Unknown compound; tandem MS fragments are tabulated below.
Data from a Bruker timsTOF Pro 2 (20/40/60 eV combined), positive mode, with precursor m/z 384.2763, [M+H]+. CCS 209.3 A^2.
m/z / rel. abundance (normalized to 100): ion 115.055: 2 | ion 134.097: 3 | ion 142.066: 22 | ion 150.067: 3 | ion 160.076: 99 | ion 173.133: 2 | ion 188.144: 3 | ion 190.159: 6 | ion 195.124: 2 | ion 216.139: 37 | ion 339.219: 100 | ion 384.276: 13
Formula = C22H33N5O
Smiles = CN(C)C(CNC(=O)N1CCc2ccc(C(C)(C)C)cc2C1)c1cnn(C)c1
